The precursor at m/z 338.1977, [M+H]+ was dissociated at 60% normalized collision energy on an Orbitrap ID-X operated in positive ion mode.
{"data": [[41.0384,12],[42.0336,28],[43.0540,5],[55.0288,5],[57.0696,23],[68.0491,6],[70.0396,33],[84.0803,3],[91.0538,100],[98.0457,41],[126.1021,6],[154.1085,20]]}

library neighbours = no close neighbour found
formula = C19H23N5O
fragments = 154.1085 C6H12N5+; 98.0457 C2H4N5+; 91.0538 C7H7+; 57.0696 C4H9+; 41.0384 C3H5+
smiles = CCCCn1nnc(NCc2ccc(OCc3ccccc3)cc2)n1
name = N-[4-(benzyloxy)benzyl]-2-butyl-2H-tetrazol-5-amine
